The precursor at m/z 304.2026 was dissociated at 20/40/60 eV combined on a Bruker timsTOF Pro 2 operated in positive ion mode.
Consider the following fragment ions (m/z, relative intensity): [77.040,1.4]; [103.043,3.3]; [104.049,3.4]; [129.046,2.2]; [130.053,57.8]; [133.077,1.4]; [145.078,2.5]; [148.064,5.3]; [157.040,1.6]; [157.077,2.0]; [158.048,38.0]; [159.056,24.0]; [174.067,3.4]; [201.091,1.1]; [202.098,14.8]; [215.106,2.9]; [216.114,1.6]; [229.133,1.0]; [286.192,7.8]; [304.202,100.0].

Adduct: [M+H]+
Neutral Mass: 303.1947
Formula: C17H25N3O2
Groups: amide, alcohol, benzene ring, imidazole
Smiles: CCC(CC)CN(CC)C(=O)c1ccc2[nH]c(CO)nc2c1
